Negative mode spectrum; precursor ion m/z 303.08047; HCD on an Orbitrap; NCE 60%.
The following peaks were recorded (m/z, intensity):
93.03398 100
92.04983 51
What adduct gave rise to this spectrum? [M-H]-
Precursor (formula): C15H15N2O3S-
Annotate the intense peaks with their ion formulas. 93.03398 C6H5O-
Which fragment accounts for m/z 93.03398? C6H5O-
Elemental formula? C15H16N2O3S
Rings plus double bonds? 9
Detected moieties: amide; benzene ring; thiophene
Predicted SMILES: Cc1sc(NC(=O)COc2ccccc2)c(C(N)=O)c1C
